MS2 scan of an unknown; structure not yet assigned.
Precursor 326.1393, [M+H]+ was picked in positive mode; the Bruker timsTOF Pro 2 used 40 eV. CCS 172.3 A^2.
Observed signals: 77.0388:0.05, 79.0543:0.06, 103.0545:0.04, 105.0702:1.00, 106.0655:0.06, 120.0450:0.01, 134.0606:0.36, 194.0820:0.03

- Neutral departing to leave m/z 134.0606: C11H12O3
- List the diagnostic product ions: 77.0388 = phenyl
- From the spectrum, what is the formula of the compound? C19H19NO4
- Predicted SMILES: COC(=O)C1CN(C(=O)Cc2ccc(C)cc2)c2ccccc2O1
